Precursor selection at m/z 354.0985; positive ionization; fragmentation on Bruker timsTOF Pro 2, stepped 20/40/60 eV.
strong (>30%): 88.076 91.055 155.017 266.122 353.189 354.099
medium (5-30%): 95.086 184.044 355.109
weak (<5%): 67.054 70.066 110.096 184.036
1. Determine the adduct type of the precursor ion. [M+Na]+
2. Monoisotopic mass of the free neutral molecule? 331.1090
3. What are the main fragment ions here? 184.044 C8H10NO2S+, 155.017 C7H7O2S+, 91.055 C7H7+, 88.076 C4H10NO+, 70.066 C4H8N+
4. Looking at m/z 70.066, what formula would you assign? C4H8N+
5. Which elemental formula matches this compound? C14H21NO6S
6. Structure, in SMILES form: COCC(CCO)NS(=O)(=O)c1cccc(C(=O)OC)c1C
